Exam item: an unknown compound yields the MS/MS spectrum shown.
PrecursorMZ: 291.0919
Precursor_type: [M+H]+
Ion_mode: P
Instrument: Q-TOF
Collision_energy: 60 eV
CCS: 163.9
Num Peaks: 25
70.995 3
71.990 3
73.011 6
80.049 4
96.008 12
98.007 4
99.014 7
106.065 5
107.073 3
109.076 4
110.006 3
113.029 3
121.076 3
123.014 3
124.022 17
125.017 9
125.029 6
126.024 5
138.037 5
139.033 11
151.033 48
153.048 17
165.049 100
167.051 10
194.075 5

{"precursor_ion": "C13H15N4O2S+", "fragments": "194.075 C9H12N3S+, 165.049 C8H9N2S+, 153.048 C7H9N2S+, 151.033 C7H7N2S+, 139.033 C6H7N2S+, 96.008 C4H2NO2+", "formula": "C13H14N4O2S", "groups": "amide; imidazole; thiazole", "smiles": "C(c1c(C)nc2sc(C)cn12)N(C)C(=O)c1ccon1"}
